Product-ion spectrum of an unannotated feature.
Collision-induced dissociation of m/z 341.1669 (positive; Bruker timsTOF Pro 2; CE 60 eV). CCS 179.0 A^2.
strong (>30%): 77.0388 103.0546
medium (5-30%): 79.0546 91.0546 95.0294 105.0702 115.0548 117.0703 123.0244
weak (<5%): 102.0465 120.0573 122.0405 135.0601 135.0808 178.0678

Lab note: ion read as [M+H]+, so M = 341.1669 - 1.0073 = 340.1596 Da.
Formula: C20H21FN2O2, +2.7 ppm, RDBE 11 (one of 46 candidates at 10 ppm).
Fragment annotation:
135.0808 C9H11O+, loss of C11H11FN2O
117.0703 C9H9+, loss of C11H13FN2O2
115.0548 C9H7+, loss of C11H15FN2O2
105.0702 C8H9+, loss of C12H13FN2O2
103.0546 C8H7+, loss of C12H15FN2O2
95.0294 C6H4F+, loss of C14H18N2O2
91.0546 C7H7+, loss of C13H15FN2O2; benzyl/tropylium
79.0546 C6H7+, loss of C14H15FN2O2
77.0388 C6H5+, loss of C14H17FN2O2; phenyl
Here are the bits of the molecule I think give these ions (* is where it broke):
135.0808 *C(COC)c1ccccc1
105.0702 *CC(*)c1ccccc1
103.0546 *CC(*)c1ccccc1
95.0294 *c1ccc(F)cc1
Structure: C(Cc1coc(-c2ccc(F)cc2)n1)NC(COC)c1ccccc1 (C20H21FN2O2).
